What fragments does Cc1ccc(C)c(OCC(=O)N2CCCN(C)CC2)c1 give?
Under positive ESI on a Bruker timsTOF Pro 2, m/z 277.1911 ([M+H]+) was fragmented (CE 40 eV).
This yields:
30-100%:
135.081 [C9H11O+] 105.070 [C8H9+] 96.081 [C6H10N+] 99.068 [C5H9NO+] 70.065 [C4H8N+] 97.089 [C6H11N+] 113.084 [C6H11NO+] 115.123 [C6H15N2+] 84.081 [C5H10N+]
5-30%:
82.065 [C5H8N+] 85.052 [C4H7NO+] 71.073 [C4H9N+]
CCS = 158.7
